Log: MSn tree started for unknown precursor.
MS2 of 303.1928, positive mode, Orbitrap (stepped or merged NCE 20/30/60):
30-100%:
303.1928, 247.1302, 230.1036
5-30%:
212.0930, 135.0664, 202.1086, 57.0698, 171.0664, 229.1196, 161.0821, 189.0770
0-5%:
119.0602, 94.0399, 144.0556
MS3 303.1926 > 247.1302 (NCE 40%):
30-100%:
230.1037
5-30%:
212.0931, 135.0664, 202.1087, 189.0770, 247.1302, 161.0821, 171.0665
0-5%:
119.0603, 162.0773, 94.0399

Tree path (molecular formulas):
C15H23N6O+ -(C4H8)-> C11H15N6O+
Q: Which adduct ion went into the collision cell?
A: [M+H]+
Q: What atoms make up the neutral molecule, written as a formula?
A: C15H22N6O
Q: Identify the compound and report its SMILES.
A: Cc1nnc2c(N3CCC(C(=O)NC(C)(C)C)C3)nccn12
Q: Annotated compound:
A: N-tert-butyl-1-{3-methyl-[1,2,4]triazolo[4,3-a]pyrazin-8-yl}pyrrolidine-3-carboxamide
